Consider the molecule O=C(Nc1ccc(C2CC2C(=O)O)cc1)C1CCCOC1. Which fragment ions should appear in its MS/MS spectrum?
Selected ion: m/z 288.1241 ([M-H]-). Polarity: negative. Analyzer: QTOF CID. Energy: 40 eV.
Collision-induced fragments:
peak_mz,int,assignment
132.081,999,C9H10N-
218.119,426,C13H16NO2-
131.074,332,C9H9N-
130.066,152,C9H8N-
115.056,109,C9H7-
244.135,102,C15H18NO2-
106.065,93,C7H8N-
91.057,72,C7H7-
242.119,65,C15H16NO2-
116.051,53,C8H6N-
